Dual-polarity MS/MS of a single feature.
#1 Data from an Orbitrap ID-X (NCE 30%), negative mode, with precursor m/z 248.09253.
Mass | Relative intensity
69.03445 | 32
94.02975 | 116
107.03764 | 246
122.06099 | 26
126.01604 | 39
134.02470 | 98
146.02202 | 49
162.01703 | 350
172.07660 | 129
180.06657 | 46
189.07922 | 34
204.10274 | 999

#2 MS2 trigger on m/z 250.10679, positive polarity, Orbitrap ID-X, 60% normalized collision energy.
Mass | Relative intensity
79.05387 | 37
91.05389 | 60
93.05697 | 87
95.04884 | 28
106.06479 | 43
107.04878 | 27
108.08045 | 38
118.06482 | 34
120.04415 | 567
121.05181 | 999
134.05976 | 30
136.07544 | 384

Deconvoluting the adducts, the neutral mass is 249.0998 from 248.09253 as [M-H]-; 249.0995 from 250.10679 as [M+H]+.
formula	C13H15NO4
fragments	from the [M+H]+ precursor, 136.07544 C8H10NO+, 121.05181 C7H7NO+, 120.04415 C7H6NO+, 93.05697 C6H7N+, 91.05389 C7H7+
smiles	c1cccc(N2CC(C(=O)O)CCC2=O)c1OC
